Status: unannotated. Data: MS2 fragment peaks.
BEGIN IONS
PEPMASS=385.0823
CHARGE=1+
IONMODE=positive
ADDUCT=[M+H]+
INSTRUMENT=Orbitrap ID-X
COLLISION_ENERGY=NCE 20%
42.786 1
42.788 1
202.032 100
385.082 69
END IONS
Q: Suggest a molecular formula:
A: C17H15F3N2O3S
Q: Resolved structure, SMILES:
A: Cc1nc(-c2ccccc2)c(C(=O)N2CC(C(=O)O)C(C(F)(F)F)C2)s1
